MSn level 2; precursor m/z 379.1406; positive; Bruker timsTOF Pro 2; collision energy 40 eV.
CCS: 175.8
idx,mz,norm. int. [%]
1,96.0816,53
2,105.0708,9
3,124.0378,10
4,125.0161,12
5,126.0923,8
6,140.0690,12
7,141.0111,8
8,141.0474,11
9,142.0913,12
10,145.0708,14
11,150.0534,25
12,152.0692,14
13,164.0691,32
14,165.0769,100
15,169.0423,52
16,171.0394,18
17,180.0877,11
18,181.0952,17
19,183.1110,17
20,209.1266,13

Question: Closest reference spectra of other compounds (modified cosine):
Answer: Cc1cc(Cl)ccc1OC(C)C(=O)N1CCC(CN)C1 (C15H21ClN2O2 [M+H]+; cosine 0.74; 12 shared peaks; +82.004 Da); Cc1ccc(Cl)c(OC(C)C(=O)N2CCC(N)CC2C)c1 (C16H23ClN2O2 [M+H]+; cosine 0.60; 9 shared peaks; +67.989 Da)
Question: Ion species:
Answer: [M+H]+
Question: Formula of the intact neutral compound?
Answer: C17H22ClF3N2O2
Question: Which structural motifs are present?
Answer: amide; tertiary amine; benzene ring; trifluoromethyl; aryl chloride
Question: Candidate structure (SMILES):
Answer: N1(CC(F)(F)F)CCCN(C(=O)C(C)Oc2ccc(Cl)cc2C)CC1
